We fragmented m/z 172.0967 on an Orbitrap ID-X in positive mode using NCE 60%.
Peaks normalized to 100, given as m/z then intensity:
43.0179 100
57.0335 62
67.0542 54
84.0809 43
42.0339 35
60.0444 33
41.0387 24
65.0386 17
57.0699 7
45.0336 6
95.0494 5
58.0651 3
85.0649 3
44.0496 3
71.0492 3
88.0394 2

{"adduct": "[M+H]+", "formula": "C8H13NO3", "groups": "carboxylic acid, amide", "name": "2-cyclopropyl-2-acetamidopropanoic acid", "smiles": "O=C(O)C(C)(NC(C)=O)C1CC1"}
